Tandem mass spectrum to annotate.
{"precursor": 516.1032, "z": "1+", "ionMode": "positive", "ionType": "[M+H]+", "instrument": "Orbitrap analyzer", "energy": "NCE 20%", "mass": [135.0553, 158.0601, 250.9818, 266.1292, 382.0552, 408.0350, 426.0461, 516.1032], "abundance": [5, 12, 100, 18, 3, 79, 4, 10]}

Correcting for [M+H]+, the parent compound comes out at 516.1032 - 1.0073 = 515.0959 Da.
Allowing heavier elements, C26H22BrN5O2 fits at +0.5 ppm (RDBE 18).
Observed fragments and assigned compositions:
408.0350 C20H15BrN3O2+, loss of C6H8N2
382.0552 C19H17BrN3O+, loss of C7H6N2O
266.1292 C16H16N3O+, loss of C10H7BrN2O
250.9818 C10H8BrN2O+, loss of C16H15N3O
158.0601 C10H8NO+, loss of C16H15BrN4O
135.0553 C7H7N2O+, loss of C19H16BrN3O
Structural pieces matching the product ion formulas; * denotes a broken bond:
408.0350 *C(=O)c1ccc(N(CC#C)Cc2cc3c(=O)nc(C)[nH]c3cc2Br)cc1
382.0552 *c1ccc(N(CC#C)Cc2cc3c(=O)nc(C)[nH]c3cc2Br)cc1
266.1292 *N(CC#C)c1ccc(C(=O)NCc2cccnc2)cc1
250.9818 *Cc1cc2c(=O)nc(C)[nH]c2cc1Br
Compound: C#CCN(Cc1cc2c(=O)nc(C)[nH]c2cc1Br)c1ccc(C(=O)NCc2cccnc2)cc1; Formula: C26H22BrN5O2
